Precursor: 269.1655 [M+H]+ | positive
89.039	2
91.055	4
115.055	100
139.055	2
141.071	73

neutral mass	268.1576
candidate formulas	C17H20N2O (+2.5 ppm), C9H24N4O3S (+4.9 ppm), C11H22F2N2O3 (-6.1 ppm), C13H26ClFO2 (-8.6 ppm); 13 CHNOPSFCl formulas within 10 ppm
formula	C17H20N2O
smiles	CC1CN(Cc2ccc3ccccc3c2)CC1C(N)=O
name	(3S,4S)-4-methyl-1-[(naphthalen-2-yl)methyl]pyrrolidine-3-carboxamide
instrument	Bruker timsTOF Pro 2
collision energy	60 eV
ccs	165.6
